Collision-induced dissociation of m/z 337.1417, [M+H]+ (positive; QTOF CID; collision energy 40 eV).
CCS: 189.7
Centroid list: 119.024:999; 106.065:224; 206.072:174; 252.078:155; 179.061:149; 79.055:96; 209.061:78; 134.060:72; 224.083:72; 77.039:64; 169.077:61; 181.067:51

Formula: C17H16N6O2
Groups: amide; benzene ring; pyridine
Smiles: Cc1ccc(C(=O)NC2CC2)cc1NC(=O)c1cnc2[nH]nnc2c1
